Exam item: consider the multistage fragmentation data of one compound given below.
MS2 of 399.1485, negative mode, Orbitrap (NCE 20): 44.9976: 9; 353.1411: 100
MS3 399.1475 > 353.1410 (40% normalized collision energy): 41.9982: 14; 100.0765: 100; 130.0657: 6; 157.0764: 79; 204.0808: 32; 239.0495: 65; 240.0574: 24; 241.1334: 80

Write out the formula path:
C22H24ClN2O3- -(CH2O2)-> C21H22ClN2O-
Question: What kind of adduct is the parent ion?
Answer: [M+HCOO]-
Question: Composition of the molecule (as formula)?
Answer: C21H23ClN2O
Question: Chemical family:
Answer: Indoles and derivatives / Indoles
Question: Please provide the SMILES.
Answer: CC(C)CC(=O)NCC(c1ccccc1Cl)c1c[nH]c2ccccc12
Question: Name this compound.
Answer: N-[2-(2-chlorophenyl)-2-(1H-indol-3-yl)ethyl]-3-methylbutanamide
